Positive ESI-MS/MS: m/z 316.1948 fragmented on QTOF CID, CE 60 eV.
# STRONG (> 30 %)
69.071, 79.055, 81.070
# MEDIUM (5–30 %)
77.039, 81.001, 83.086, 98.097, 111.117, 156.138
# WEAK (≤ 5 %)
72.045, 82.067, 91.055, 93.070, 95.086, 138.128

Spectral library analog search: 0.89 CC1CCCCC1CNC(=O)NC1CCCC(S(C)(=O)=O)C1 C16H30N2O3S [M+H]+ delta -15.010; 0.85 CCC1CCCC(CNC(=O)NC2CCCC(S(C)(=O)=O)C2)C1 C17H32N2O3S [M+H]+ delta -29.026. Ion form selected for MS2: [M+H]+. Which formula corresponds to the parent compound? C16H29NO3S. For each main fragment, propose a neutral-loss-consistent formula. 81.070 C6H9+; 79.055 C6H7+; 69.071 C5H9+. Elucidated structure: CCC1CCCCC1C(=O)NC1CCCC(S(C)(=O)=O)C1.
